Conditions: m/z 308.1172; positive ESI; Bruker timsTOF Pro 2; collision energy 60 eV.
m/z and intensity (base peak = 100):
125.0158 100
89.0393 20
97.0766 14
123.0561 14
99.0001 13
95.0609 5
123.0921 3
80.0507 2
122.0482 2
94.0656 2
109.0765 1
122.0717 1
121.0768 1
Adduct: [M+H]+
Formula: C15H18ClN3O2
Smiles: Cc1nn(CCO)c(C)c1C(=O)NCc1ccccc1Cl
Name: N-[(2-chlorophenyl)methyl]-1-(2-hydroxyethyl)-3,5-dimethyl-1H-pyrazole-4-carboxamide
